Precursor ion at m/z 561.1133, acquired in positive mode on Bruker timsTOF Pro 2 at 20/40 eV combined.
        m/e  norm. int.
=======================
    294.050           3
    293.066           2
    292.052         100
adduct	[2M+Na]+
formula	C14H11N3OS
fragments	292.052 C14H11N3NaOS+
